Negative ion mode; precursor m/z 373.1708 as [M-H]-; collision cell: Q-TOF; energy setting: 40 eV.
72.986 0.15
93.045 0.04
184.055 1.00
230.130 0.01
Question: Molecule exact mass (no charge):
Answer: 374.1776
Question: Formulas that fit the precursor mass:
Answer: C19H26N4O2S (+1.1 ppm), C16H30ClF3N2S (+2.8 ppm), C16H22N8O3 (-9.1 ppm), C13H24FN8O2P (+9.9 ppm); 79 CHNOPSFCl formulas within 10 ppm
Question: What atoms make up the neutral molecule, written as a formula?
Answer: C19H26N4O2S
Question: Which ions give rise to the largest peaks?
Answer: 184.055 C7H10N3OS-
Question: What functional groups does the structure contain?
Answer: urea; benzene ring
Question: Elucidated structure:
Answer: CC(C)Cc1ccccc1CNC(=O)Nc1nnc(C2CCOCC2)s1
